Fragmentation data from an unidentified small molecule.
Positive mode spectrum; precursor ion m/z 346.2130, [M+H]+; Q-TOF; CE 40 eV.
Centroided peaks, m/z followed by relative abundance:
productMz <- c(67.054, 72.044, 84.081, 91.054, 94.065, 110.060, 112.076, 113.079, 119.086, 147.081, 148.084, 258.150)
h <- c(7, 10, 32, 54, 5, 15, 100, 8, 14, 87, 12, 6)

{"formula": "C19H27N3O3", "smiles": "CC(NC(=O)C1CCN(C(=O)N(C)C)CC1)C1COc2ccccc21"}
